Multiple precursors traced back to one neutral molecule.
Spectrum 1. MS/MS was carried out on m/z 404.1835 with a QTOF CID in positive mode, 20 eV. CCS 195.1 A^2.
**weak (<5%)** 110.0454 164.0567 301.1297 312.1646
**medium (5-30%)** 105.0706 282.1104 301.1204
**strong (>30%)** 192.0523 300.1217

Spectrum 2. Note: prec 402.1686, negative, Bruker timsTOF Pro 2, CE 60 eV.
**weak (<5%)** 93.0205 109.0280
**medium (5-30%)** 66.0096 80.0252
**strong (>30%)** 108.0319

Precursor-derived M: 403.1762 from 404.1835 as [M+H]+, 403.1759 from 402.1686 as [M-H]-.
{"formula": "C21H21N7O2", "fragments": "from the [M+H]+ precursor, 300.1217 C13H14N7O2+, 282.1104 C13H12N7O+, 192.0523 C7H6N5O2+, 105.0706 C8H9+", "smiles": "CC(Nc1ccc(NC(=O)CCc2nc(-c3nnc[nH]3)no2)cc1)c1ccccc1"}
